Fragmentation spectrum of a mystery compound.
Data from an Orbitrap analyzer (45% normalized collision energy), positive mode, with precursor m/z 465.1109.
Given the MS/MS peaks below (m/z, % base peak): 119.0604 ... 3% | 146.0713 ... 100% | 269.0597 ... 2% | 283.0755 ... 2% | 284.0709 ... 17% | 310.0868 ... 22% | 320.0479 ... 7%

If [M+H]+ is correct, the neutral compound is 465.1109 - 1.0073 = 464.1036 Da.
Taking C22H18Cl2N8 from the 206 candidates at 5 ppm (+1.0 ppm error, RDBE 17).
Main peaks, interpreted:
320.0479 C14H12Cl2N5+, loss of C8H7N3
146.0713 C8H8N3+, loss of C14H11Cl2N5
119.0604 C7H7N2+, loss of C15H12Cl2N6
Fragments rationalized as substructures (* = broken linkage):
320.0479 *Nc1ncc(-c2ncc(C)[nH]2)c(-c2ccc(Cl)cc2Cl)n1
146.0713 *CCNc1ccc(C#N)cn1
119.0604 *CCNc1ccc(*)cn1
Taken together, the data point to c1(-c2ncc(C)[nH]2)cnc(NCCNc2ccc(C#N)cn2)nc1-c1ccc(Cl)cc1Cl (C22H18Cl2N8).
